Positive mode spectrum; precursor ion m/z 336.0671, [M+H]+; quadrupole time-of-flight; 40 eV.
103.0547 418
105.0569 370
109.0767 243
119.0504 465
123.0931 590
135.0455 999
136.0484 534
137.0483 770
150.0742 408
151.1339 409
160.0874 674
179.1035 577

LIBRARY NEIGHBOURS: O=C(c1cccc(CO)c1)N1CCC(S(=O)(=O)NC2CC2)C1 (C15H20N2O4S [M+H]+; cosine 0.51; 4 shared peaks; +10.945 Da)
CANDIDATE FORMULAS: C13H18ClNO5S (+1.2 ppm), C14H13F4NO2S (-1.5 ppm), C10H22ClNO5S2 (-8.9 ppm), C9H14ClN7O3S (+9.2 ppm); 93 CHNOPSFCl formulas within 10 ppm
FORMULA: C13H18ClNO5S
PRECURSOR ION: C13H19ClNO5S+
FRAGMENTS: 103.0547 C8H7+
SMILES: COCc1cc(Cl)cc(S(=O)(=O)NC(C(=O)O)C(C)C)c1
